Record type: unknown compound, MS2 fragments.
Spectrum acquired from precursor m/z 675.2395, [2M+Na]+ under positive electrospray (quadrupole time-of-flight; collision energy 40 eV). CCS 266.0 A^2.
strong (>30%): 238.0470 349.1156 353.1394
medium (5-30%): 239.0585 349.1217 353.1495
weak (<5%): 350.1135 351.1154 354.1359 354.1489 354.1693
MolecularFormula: C18H18N2O4
Which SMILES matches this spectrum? O=C(O)C1CCCCN1C(=O)c1cc(Oc2ccccc2)ccn1
Identify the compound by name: 1-(4-phenoxypyridine-2-carbonyl)piperidine-2-carboxylic acid
